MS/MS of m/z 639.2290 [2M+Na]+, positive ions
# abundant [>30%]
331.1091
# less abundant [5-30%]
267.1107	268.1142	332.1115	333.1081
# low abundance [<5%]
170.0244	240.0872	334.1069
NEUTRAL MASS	308.1195
FORMULA	C15H20N2O3S
PRECURSOR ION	C30H40N4NaO6S2+
FRAGMENTS	267.1107 C14H16N2NaO2+; 170.0244 C5H9NNaO2S+
SMILES	CN(Cc1cc2ccccc2o1)C(=O)NCCCS(C)=O
INSTRUMENT	Bruker timsTOF Pro 2
COLLISION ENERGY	40 eV
CCS	238.5
